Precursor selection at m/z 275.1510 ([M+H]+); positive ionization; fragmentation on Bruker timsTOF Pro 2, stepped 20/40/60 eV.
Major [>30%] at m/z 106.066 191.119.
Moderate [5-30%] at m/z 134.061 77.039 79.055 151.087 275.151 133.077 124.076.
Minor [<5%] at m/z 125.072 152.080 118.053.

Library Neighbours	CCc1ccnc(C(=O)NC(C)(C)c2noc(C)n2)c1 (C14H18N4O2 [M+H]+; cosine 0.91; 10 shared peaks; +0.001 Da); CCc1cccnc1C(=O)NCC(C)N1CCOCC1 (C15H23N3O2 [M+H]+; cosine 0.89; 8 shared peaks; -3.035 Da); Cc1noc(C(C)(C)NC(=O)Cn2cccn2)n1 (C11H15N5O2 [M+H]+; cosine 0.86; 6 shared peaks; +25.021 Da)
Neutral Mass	274.1430
Formula	C14H18N4O2
Smiles	CCc1ccnc(C(=O)NC(C)(C)c2nc(C)no2)c1
